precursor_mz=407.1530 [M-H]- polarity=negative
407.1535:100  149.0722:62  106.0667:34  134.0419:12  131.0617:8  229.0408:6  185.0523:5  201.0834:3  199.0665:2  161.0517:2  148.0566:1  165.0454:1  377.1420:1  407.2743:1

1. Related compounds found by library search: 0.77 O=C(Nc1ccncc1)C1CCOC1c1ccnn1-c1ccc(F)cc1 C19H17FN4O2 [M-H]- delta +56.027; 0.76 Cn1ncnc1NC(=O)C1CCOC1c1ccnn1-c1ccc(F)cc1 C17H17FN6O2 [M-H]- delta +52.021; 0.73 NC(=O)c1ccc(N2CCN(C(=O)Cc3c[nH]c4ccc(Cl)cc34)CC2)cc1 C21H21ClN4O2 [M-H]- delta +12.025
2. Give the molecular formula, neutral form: C22H21FN4O3
3. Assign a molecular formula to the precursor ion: C22H20FN4O3-
4. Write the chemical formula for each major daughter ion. 185.0523 C11H6FN2-, 149.0722 C8H9N2O-, 131.0617 C8H7N2-, 106.0667 C7H8N-
5. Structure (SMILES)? Cc1cc(NC(=O)C2CCOC2c2ccnn2-c2ccc(F)cc2)ccc1C(N)=O
6. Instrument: Bruker timsTOF Pro 2
7. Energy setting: stepped 20/40/60 eV
8. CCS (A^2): 199.1
